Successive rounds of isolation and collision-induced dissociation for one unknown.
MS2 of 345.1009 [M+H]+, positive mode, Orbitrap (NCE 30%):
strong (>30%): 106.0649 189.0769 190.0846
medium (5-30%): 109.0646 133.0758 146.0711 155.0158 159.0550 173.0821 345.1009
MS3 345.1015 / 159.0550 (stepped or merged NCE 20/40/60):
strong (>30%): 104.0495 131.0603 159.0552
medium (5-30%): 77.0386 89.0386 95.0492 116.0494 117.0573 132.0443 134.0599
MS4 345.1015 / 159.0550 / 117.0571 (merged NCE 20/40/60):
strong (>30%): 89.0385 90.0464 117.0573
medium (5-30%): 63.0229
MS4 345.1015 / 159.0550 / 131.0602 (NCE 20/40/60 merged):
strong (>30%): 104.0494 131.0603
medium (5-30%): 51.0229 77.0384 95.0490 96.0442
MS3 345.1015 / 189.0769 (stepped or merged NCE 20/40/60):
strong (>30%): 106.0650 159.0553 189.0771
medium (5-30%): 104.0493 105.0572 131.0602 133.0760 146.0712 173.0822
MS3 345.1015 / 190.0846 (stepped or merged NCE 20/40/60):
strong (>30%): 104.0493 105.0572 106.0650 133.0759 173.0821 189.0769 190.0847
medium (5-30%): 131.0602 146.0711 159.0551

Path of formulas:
C16H17N4O3S+, minus C7H10N2O2S gives C9H7N2O+, minus CNO gives C8H7N+
C16H17N4O3S+, minus C7H10N2O2S gives C9H7N2O+, minus CO gives C8H7N2+
C16H17N4O3S+, minus C7H8O2S gives C9H9N4O+
C16H17N4O3S+, minus C7H7O2S gives C9H10N4O+
1. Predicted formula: C16H16N4O3S
2. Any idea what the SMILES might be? Cc1ccc(S(=O)(=O)Nc2cccc(-n3cn[nH]c3=O)c2C)cc1
